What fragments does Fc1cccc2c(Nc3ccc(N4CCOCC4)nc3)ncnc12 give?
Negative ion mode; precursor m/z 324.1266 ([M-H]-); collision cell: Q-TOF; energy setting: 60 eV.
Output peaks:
278.084 100 C15H9FN5-
266.084 91 C14H9FN5-
237.058 45 C13H6FN4-
239.074 40 C13H8FN4-
264.068 36 C14H7FN5-
186.047 25
142.041 20 C8H4N3-
210.047 14
Ion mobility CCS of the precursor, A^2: 181.9
